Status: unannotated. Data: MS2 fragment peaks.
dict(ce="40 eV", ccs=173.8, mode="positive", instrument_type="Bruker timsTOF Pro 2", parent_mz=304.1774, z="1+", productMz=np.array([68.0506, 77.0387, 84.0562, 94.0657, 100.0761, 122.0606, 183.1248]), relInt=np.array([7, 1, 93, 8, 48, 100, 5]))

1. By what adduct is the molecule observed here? [M+H]+
2. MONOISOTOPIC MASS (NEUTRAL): 303.1695
3. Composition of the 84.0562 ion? C3H6N3+
4. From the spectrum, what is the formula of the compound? C15H21N5O2
5. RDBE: 8
6. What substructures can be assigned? amide; methoxy; pyrrolidine
7. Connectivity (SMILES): COC1CC(c2nncn2C)N(C(=O)c2[nH]c(C)cc2C)C1
